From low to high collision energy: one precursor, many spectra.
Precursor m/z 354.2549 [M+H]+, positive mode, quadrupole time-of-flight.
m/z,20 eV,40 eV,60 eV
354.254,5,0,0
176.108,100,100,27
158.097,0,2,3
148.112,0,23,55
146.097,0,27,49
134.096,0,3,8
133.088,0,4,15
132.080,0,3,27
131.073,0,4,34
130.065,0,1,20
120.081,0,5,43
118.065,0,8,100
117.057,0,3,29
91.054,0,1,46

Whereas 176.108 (C11H14NO+) is the most intense fragment under gentle conditions, 118.065 (C8H8N+) prevails under harsh ones.
fragments	176.108 C11H14NO+, 148.112 C10H14N+, 146.097 C10H12N+, 133.088 C9H11N+, 132.080 C9H10N+, 131.073 C9H9N+, 130.065 C9H8N+, 120.081 C8H10N+
formula	C22H31N3O
smiles	CC(C)C(CNCc1ccccc1N1CCOCC1)Nc1ccccc1
name	N-[3-methyl-1-({[2-(morpholin-4-yl)phenyl]methyl}amino)butan-2-yl]aniline
